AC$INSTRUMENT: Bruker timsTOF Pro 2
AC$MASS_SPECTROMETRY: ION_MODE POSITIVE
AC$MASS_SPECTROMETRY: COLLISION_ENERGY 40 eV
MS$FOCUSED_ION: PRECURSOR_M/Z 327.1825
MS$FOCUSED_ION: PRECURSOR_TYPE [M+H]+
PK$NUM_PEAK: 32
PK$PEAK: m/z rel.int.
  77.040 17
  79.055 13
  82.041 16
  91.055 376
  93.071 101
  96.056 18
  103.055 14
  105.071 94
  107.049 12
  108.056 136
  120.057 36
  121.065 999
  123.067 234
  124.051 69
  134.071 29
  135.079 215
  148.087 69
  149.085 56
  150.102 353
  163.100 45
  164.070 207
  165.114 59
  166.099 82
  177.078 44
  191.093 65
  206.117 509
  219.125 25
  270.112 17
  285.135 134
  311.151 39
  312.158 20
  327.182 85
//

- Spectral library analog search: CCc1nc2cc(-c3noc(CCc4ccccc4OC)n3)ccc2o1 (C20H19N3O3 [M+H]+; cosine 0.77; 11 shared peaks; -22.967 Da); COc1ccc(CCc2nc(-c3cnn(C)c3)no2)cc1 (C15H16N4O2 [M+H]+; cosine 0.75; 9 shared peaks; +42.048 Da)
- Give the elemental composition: C18H22N4O2
- Interpret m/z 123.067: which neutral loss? C13H16O2
- Structural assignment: COc1ccccc1CCc1nc(-c2cn(C)nc2C(C)C)no1
